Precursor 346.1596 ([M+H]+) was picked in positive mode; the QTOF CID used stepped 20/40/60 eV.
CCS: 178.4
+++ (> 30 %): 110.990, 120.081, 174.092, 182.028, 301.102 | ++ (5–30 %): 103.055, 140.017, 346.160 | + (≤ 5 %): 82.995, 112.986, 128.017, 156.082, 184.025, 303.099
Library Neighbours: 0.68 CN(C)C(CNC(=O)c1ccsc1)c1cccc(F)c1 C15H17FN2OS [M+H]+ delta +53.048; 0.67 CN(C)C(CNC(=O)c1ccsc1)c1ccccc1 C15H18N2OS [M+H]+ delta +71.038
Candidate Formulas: C15H24FN3O3S (+0.2 ppm), C16H17F2N7 (+2.8 ppm), C18H23N3O2S (+3.6 ppm); 56 CHNOPSFCl formulas within 10 ppm
Formula: C18H23N3O2S
Smiles: CN(C)C(CNC(=O)CCNC(=O)c1ccsc1)c1ccccc1
Name: N-[2-(dimethylamino)-2-phenylethyl]-3-[(thiophen-3-yl)formamido]propanamide
